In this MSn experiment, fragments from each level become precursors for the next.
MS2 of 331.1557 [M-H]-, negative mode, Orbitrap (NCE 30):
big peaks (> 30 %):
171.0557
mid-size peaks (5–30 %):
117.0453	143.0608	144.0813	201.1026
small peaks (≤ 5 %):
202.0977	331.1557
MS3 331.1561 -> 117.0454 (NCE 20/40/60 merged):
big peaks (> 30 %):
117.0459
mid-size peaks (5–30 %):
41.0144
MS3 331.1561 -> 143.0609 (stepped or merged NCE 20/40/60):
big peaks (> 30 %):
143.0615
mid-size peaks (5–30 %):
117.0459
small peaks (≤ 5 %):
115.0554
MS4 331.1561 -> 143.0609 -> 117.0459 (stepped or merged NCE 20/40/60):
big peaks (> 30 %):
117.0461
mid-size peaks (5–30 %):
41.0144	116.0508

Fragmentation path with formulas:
C20H19N4O- -(C13H14N2O)-> C7H5N2-
C20H19N4O- -(C11H12N2O)-> C9H7N2- -(C2H2)-> C7H5N2-
- Determine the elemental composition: C20H20N4O
- What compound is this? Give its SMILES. CC(c1cccc(C#N)c1)N(C)C(=O)CCc1[nH]nc2ccccc12
- So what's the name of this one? N-[1-(3-cyanophenyl)ethyl]-3-(1H-indazol-3-yl)-N-methylpropanamide
